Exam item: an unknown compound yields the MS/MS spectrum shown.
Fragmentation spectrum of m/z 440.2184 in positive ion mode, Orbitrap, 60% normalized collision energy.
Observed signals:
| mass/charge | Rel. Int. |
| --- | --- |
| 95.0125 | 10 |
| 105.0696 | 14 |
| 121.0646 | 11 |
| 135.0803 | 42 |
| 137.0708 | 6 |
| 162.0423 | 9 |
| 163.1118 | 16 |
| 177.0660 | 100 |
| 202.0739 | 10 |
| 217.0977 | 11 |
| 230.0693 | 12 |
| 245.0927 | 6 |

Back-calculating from [M+NH4]+, 440.2184 - 18.0338 yields a neutral mass of 422.1846 Da.
Of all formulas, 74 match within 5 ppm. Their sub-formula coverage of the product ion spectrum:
C17H26N8O3S -0.7 ppm, 100%
C24H26N2O5 +1.0 ppm, 100%
C21H27FN2O6 -1.8 ppm, 100%
Tied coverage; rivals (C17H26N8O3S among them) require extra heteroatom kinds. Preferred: C24H26N2O5, +1.0 ppm, RDBE 13.
Annotated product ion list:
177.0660 C9H9N2O2+, loss of C15H21NO3
163.1118 C11H15O+, loss of C13H15N3O4
135.0803 C9H11O+, loss of C15H19N3O4
121.0646 C8H9O+, loss of C16H21N3O4
105.0696 C8H9+, loss of C16H21N3O5
Structural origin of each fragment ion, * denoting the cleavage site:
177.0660 *CC(=O)Nc1cc(N*)ccc1OC
163.1118 *COc1cc(C)ccc1C(C)C
121.0646 *COc1cc(C)ccc1*
Our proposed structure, COc1ccc(NC(=O)c2ccco2)cc1NC(=O)COc1cc(C)ccc1C(C)C, matches the formula C24H26N2O5.
